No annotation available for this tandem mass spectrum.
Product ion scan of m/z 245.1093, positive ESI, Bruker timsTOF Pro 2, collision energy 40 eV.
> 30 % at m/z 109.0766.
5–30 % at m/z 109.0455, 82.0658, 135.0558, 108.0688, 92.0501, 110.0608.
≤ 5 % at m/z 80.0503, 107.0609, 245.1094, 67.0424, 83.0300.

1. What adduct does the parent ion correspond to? [M+H]+
2. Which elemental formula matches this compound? C14H13FN2O
3. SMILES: Cc1ccncc1NC(=O)Cc1ccc(F)cc1
